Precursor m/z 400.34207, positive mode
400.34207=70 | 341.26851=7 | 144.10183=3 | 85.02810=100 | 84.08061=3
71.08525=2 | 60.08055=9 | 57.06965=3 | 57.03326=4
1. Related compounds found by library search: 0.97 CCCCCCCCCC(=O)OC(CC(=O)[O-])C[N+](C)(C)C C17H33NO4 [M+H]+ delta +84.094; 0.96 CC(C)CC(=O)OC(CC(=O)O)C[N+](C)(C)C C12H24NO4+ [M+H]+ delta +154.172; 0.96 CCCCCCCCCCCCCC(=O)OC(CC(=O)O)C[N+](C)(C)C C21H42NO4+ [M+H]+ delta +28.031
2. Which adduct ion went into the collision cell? [M]+
3. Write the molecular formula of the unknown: C23H46NO4+
4. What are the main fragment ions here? 341.26851 C20H37O4+, 144.10183 C7H14NO2+, 85.02810 C4H5O2+, 60.08055 C3H10N+, 57.06965 C4H9+, 57.03326 C3H5O+
5. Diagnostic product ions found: 85.02810 = acylcarnitine marker, 60.08055 = protonated trimethylamine, 57.06965 = butyl cation
6. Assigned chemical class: Fatty Acyls / Fatty acid esters
7. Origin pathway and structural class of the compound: Fatty acids; Fatty esters; Fatty acyl carnitines
8. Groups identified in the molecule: carboxylic acid; ester; quaternary ammonium; long alkyl chain
9. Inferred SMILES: CCCCCCCCCCCCCCCC(=O)OC(CC(=O)O)C[N+](C)(C)C
10. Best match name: Palmitoylcarnitine
11. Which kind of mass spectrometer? Orbitrap ID-X, MSn scans merged into one pseudo-MS2
12. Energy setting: NCE 20/40/45/60 merged
